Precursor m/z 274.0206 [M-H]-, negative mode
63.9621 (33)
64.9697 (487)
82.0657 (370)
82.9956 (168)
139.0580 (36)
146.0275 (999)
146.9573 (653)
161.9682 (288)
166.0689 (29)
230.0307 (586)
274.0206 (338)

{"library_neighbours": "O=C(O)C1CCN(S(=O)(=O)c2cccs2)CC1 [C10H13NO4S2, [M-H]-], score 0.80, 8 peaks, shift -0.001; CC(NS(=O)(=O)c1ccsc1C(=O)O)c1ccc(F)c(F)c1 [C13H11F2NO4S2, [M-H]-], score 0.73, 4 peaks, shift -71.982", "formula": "C10H13NO4S2", "neutral_losses": "CO2 (carbon dioxide) to 230.0307", "smiles": "OC(=O)C1CCN(S(=O)(=O)c2ccsc2)CC1", "instrument": "Orbitrap ID-X", "collision_energy": "NCE 30%"}
